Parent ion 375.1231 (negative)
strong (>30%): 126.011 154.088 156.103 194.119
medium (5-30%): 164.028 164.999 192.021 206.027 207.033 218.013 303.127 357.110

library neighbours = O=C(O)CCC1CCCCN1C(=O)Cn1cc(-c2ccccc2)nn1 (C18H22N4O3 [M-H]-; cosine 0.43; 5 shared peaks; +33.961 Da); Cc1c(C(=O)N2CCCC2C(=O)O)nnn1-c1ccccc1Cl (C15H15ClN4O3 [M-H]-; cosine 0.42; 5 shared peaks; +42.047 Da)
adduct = [M-H]-
formula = C18H21ClN4O3
smiles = Cc1c(C(=O)N2CCCC(CCC(=O)O)C2)nnn1-c1ccccc1Cl
instrument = Bruker timsTOF Pro 2
collision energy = 40 eV
ccs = 195.2
